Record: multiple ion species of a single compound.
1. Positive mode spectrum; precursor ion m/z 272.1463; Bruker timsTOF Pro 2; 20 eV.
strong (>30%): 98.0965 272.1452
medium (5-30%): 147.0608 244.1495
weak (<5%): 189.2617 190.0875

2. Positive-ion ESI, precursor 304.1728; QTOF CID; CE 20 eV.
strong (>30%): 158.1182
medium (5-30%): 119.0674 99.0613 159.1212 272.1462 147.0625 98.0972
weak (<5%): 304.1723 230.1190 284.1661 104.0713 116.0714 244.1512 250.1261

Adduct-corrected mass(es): 303.1652 from 272.1463 as [M+H-CH3OH]+, 303.1655 from 304.1728 as [M+H]+.
1. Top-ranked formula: C15H23F2NO3
2. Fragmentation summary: from the [M+H]+ precursor, 272.1462 C14H20F2NO2+; 158.1182 C8H16NO2+; 147.0625 C7H9F2O+; 119.0674 C6H9F2+; 99.0613 C6H8F+
3. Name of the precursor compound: methyl 2-[N-cyclobutyl-1-(4,4-difluorocyclohexyl)formamido]propanoate
4. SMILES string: COC(=O)C(C)N(C(=O)C1CCC(F)(F)CC1)C1CCC1
